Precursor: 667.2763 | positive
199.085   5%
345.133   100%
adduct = [2M+Na]+
formula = C18H18N4O2
fragments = 345.133 C18H18N4NaO2+, 199.085 C10H12N2NaO+
smiles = N(C(=O)c1ccccn1)C(c1nc(-c2ccccc2)no1)C(C)C
name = N-[2-methyl-1-(3-phenyl-1,2,4-oxadiazol-5-yl)propyl]pyridine-2-carboxamide
instrument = Bruker timsTOF Pro 2
collision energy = stepped 20/40/60 eV
ccs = 250.5
